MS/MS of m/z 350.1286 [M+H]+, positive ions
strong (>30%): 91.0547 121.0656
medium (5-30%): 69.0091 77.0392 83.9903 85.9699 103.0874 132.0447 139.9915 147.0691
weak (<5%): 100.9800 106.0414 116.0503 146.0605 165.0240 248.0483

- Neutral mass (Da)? 349.1209
- Which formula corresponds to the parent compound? C15H19N5O3S
- Fragmentation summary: 139.9915 C4H2N3OS+, 121.0656 C8H9O+, 91.0547 C7H7+, 77.0392 C6H5+, 69.0091 C2HN2O+
- Key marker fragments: 91.0547 = benzyl/tropylium; 77.0392 = phenyl
- Functional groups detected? amide, methoxy, urea, benzene ring
- SMILES: CCNC(=O)CNC(=O)Nc1nnc(Cc2cccc(OC)c2)s1
- Instrument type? Bruker timsTOF Pro 2
- Energy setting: 60 eV
- Collision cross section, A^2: 188.4
